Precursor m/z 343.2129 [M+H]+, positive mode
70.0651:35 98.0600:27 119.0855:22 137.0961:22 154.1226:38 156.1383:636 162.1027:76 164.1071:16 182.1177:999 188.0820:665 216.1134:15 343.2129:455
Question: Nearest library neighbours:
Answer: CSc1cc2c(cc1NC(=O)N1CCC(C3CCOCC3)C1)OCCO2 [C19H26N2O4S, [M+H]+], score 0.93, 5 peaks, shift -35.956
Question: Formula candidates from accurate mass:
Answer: C19H26N4O2 (+0.1 ppm), C11H28ClFN8O (-0.7 ppm), C17H31N2O3P (-4.7 ppm); 18 CHNOPSFCl formulas within 5 ppm
Question: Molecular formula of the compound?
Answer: C19H26N4O2
Question: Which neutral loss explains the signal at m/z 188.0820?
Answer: C9H17NO
Question: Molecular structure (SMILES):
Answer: CCn1ncc2ccc(NC(=O)N3CCCC3C3CCOCC3)cc21
Question: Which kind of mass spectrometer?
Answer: Orbitrap ID-X
Question: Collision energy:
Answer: 20% (normalized)
